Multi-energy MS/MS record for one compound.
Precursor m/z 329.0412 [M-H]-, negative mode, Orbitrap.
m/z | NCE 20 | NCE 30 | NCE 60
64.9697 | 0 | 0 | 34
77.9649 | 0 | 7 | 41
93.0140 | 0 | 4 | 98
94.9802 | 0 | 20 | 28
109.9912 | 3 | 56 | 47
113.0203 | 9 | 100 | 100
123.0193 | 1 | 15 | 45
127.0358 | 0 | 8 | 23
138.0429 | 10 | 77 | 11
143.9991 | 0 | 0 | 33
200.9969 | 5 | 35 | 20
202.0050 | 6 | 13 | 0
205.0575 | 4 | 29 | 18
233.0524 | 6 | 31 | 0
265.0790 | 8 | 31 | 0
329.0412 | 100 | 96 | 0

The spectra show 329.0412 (C13H11F2N2O4S-) as the strongest signal at low energy, with 113.0203 (C6H3F2-) taking its place at high energy.
Question: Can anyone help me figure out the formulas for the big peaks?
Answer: 265.0790 C13H11F2N2O2-, 233.0524 C12H7F2N2O-, 205.0575 C11H7F2N2-, 202.0050 C6H6N2O4S-, 200.9969 C6H5N2O4S-, 138.0429 C6H6N2O2-, 127.0358 C7H5F2-, 113.0203 C6H3F2-
Question: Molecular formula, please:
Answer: C13H12F2N2O4S
Question: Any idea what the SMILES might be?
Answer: c1(CN2C=C(C(=O)OC)C(C)=NS2(=O)=O)cc(F)cc(F)c1
